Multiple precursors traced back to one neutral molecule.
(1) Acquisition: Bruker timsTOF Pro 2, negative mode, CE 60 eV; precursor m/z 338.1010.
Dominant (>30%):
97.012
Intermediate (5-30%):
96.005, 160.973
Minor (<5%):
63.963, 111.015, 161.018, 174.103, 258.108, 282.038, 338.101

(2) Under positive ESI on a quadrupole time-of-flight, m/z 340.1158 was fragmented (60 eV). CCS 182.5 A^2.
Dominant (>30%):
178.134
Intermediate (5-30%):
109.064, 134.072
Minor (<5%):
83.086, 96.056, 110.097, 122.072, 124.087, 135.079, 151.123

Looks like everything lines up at 339.1083 from 338.1010 as [M-H]-; 339.1085 from 340.1158 as [M+H]+ neutral.
Molecular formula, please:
C15H21N3O2S2
Assign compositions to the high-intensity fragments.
from the [M+H]+ precursor, 178.134 C10H16N3+, 151.123 C9H15N2+, 134.072 C7H8N3+, 124.087 C6H10N3+
Elucidated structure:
Cc1csc(S(=O)(=O)Nc2cc(C3CCCCC3)nn2C)c1
